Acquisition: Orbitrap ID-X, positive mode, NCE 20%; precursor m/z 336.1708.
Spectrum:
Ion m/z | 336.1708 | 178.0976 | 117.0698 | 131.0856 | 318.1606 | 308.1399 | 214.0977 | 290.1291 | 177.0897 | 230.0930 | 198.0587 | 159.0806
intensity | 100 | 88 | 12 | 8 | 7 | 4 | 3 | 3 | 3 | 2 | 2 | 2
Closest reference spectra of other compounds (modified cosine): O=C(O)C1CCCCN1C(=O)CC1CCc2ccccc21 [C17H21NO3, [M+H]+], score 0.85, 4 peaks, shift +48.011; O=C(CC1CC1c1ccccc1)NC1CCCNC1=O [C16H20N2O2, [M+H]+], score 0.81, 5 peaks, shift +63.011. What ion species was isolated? [M+H]+. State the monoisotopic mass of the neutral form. 335.1634. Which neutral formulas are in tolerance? C20H21N3O2 (+0.4 ppm), C13H21N9S (-1.6 ppm), C12H25N5O4S (+2.4 ppm), C9H24ClF2N7O2 (-3.8 ppm), C15H21F4N3O (+4.3 ppm); 18 CHNOPSFCl formulas within 5 ppm. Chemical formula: C20H21N3O2. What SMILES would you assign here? O=C1NCCN1c1cccc(NC(=O)C2(c3ccccc3)CCC2)c1.
